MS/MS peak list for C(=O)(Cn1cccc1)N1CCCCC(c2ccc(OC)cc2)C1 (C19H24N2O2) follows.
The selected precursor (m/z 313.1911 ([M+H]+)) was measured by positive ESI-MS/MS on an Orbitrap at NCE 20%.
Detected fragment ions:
<80.0492, 159>,
<81.0696, 130>,
<87.0550, 46>,
<121.0647, 714>,
<137.0710, 261>,
<147.0800, 46>,
<189.1275, 99>,
<205.1342, 279>,
<239.1440, 71>,
<268.1698, 44>,
<313.1920, 1000>
